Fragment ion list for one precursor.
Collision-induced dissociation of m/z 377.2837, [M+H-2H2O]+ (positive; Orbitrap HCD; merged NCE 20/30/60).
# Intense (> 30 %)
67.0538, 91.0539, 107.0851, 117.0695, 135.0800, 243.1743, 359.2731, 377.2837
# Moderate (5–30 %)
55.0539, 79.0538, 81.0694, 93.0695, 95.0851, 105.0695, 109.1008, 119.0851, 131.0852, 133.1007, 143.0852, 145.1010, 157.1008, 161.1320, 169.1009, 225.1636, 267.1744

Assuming [M+H-2H2O]+, subtracting the adduct gives 377.2837 + 35.0139 = 412.2976 Da for the neutral.
Only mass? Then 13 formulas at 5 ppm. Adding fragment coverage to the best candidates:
C27H40O3 -0.5 ppm, 100%
C18H42FN4O3P -0.7 ppm, 50%
C21H41N4O2P +2.0 ppm, 71%
C24H41FO4 -3.2 ppm, 92%
C20H37FN6O2 +3.3 ppm, 71%
C27H40O3 explains the most fragment signal, so it is taken as the formula (-0.5 ppm, 8 rings plus double bonds).
Given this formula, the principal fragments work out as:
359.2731 C27H35+, loss of water (H2O)
243.1743 C17H23O+, loss of C10H14
135.0800 C9H11O+, loss of C18H26
117.0695 C9H9+, loss of C18H28O
107.0851 C8H11+, loss of C19H26O
91.0539 C7H7+, loss of C20H30O
67.0538 C5H7+, loss of C22H30O
Annotated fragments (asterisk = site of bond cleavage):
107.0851 *C(C)C=CC(*)C1CC1
Result: suprasterol of calcipotriol | C27H40O3 | CC(C=CC(O)C1CC1)C1CCC2C1(C)CCCC21C2CC3=C(CC(O)CC3O)C21
